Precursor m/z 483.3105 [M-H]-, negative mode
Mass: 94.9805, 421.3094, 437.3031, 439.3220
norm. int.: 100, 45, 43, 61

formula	C30H44O5
fragments	439.3220 C29H43O3-, 437.3031 C29H41O3-, 421.3094 C29H41O2-
class	Lipids and lipid-like molecules > Prenol lipids > Triterpenoids
np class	Terpenoids; Triterpenoids
smiles	C=C(C)C1CCC2(C(=O)O)CCC3(C(=O)O)C(CCC4C5(C)CCC(=O)C(C)(C)C5CCC43C)C12
reported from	Heteropanax fragrans, Gouania microcarpa
instrument	Orbitrap ID-X
collision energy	60% (normalized)
